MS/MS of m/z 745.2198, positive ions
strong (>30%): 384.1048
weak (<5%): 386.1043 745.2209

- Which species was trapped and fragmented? [2M+Na]+
- Neutral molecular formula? C19H20FNO3S
- Which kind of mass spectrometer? Bruker timsTOF Pro 2
- Which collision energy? 20 eV
- Collision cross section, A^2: 262.7
